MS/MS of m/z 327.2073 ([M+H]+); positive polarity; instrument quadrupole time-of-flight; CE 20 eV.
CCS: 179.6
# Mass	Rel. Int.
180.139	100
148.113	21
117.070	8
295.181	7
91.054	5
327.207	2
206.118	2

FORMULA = C20H26N2O2
SMILES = C(=O)(NCc1cccc(C)c1)N(C)C(COC)Cc1ccccc1
